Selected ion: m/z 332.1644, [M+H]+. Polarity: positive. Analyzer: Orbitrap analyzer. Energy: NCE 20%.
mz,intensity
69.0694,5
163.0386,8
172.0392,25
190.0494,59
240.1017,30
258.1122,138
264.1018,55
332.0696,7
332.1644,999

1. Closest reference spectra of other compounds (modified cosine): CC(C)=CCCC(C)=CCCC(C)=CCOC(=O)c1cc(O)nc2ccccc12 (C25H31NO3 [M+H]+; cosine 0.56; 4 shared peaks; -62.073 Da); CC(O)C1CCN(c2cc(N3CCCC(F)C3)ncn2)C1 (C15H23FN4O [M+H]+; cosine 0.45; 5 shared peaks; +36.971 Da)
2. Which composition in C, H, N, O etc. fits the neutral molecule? C22H21NO2
3. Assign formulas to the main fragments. 264.1018 C17H14NO2+
4. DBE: 13
5. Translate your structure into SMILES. Cc1ccc(C(=O)c2cn(CC3CCC3)c3ccccc3c2=O)cc1
